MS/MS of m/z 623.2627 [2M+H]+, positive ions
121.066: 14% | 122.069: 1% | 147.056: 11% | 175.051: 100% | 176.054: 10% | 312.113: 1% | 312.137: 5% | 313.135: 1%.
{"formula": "C17H17N3O3", "fragments": "175.051 C9H7N2O2+; 147.056 C8H7N2O+; 121.066 C8H9O+", "smiles": "COc1cccc(CNC(=O)Cn2ccc(C)c(C#N)c2=O)c1", "instrument": "Bruker timsTOF Pro 2", "collision_energy": "40 eV", "ccs": "225.5"}
